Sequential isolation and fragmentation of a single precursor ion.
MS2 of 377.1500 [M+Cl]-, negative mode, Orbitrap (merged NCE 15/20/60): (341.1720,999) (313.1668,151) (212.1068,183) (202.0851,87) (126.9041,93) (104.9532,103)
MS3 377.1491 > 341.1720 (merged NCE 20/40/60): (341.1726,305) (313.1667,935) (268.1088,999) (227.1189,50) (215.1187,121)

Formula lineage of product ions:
C17H22ClN6O2- -(ClH)-> C17H21N6O2-
FORMULA	C17H22N6O2
SMILES	CN(C)C(=O)c1nnn(-c2ccc(NC(=O)CC3CCCC3)cc2)n1
